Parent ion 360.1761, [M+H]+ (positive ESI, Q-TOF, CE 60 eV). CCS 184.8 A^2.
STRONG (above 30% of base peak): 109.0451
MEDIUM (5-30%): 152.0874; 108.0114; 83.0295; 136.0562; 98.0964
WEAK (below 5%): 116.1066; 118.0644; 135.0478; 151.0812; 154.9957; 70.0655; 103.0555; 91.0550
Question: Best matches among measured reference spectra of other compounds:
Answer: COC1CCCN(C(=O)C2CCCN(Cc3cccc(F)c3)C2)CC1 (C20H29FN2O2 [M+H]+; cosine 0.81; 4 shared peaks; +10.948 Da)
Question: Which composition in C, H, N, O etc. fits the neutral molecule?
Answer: C16H26FN3O3S
Question: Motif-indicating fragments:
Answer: 109.0451 = fluorobenzyl
Question: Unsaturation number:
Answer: 5
Question: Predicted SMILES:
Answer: CC1CN(S(=O)(=O)NCC(c2cccc(F)c2)N(C)C)CC(C)O1
